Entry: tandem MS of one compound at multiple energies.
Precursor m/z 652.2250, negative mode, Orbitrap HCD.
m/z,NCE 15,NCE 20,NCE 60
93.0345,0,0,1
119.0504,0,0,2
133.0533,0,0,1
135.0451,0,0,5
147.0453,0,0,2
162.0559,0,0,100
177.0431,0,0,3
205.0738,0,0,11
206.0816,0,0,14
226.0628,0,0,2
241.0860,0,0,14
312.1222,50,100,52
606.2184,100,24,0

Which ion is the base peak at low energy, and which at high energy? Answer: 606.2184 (C29H36NO13-) and 162.0559 (C9H8NO2-), respectively.
1. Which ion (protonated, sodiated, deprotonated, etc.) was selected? [M+HCOO]-
2. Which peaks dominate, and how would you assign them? 606.2184 C29H36NO13-; 241.0860 C15H13O3-; 206.0816 C11H12NO3-; 205.0738 C11H11NO3-; 162.0559 C9H8NO2-
3. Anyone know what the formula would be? C29H37NO13
4. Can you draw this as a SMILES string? CC(=O)N1CCc2ccc(O)c(OC3OC(COC4OCC(O)(CO)C4O)C(O)C(O)C3O)c2C1Cc1ccc(O)cc1
